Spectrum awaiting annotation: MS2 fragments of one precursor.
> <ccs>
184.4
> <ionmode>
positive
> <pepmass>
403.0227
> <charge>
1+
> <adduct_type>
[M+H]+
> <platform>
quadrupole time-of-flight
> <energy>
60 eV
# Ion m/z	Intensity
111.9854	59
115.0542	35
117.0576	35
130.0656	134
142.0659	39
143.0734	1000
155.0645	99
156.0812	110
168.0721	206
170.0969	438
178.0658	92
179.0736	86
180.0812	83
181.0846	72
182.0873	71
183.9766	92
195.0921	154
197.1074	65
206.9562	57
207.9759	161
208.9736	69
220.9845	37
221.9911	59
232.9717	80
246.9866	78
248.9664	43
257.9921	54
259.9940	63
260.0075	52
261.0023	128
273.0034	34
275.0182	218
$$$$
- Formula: C17H15BrN4OS
- Structure, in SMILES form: O=c1ccnc2sc(N3c4ccc(Br)cc4C4CCCCC43)nn12
